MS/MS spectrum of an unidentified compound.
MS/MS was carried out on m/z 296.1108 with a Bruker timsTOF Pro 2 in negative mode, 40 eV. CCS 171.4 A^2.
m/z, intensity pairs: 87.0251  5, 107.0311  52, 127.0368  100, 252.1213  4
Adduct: [M-H]-
Fragments: 252.1213 C14H16F2NO-; 127.0368 C7H5F2-
Neutral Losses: CO2 (carbon dioxide) to 252.1213
Formula: C15H17F2NO3
Rdbe: 7
Groups: carboxylic acid, amide, benzene ring, piperidine
Smiles: C1CCC(CC(=O)O)N(C(=O)c2ccc(C(F)F)cc2)C1
